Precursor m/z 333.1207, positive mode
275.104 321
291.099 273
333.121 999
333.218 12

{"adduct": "[M+H]+", "formula": "C16H12N8O", "precursor_ion": "C16H13N8O+", "smiles": "c1c(-n2c(-c3nonc3N)nc3cnccc32)ccc2nc(C)[nH]c12", "instrument": "Orbitrap ID-X", "collision_energy": "NCE 20%"}
